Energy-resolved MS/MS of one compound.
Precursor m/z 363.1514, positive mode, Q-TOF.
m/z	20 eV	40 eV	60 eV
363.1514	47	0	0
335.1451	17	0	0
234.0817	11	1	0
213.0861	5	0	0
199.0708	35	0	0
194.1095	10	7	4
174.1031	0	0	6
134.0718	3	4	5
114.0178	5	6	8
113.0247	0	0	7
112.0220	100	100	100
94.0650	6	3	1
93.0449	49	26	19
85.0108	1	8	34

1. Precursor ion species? [M+H]+
2. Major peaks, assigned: 199.0708 C9H12FN2S+, 112.0220 C5H6NS+
3. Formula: C15H19FN8S
4. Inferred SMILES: Cc1ncsc1CN1CC(F)CC1CN(C)c1ccc2nnnn2n1
